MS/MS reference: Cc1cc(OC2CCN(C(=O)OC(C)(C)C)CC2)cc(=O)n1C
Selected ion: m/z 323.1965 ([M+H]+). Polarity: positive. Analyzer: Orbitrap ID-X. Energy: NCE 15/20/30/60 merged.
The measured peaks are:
strong (>30%): 140.0703 [C7H10NO2+] 267.1342 [C13H19N2O4+]
medium (5-30%): 56.0493 [C3H6N+] 84.0804 [C5H10N+] 98.0597 [C5H8NO+] 323.1946 [C17H27N2O4+]
weak (<5%): 55.0540 [C4H7+] 57.0696 [C4H9+] 128.0703 [C6H10NO2+]
